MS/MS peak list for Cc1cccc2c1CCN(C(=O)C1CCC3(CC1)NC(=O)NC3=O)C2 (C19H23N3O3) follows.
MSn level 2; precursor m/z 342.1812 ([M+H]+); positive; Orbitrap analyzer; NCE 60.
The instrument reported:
strong (>30%): 96.0804 148.1117 131.0851 119.0851 142.0859 124.0753 81.0695
medium (5-30%): 79.0538
